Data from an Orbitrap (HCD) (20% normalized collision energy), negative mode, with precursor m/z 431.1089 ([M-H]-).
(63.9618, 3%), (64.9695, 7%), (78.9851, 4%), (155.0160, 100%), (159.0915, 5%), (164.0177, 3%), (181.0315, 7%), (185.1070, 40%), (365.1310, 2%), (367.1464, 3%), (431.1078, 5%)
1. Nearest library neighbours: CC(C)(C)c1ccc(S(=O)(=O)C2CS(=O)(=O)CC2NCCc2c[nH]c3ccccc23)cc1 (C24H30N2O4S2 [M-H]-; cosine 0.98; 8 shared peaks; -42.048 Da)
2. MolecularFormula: C21H24N2O4S2
3. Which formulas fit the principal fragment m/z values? 185.1070 C12H13N2-, 181.0315 C9H9O2S-, 159.0915 C10H11N2-, 155.0160 C7H7O2S-, 64.9695 HO2S-
4. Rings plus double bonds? 11
5. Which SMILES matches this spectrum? O=S1(=O)CC(NCCc2c[nH]c3ccccc23)C(S(=O)(=O)c2ccc(C)cc2)C1
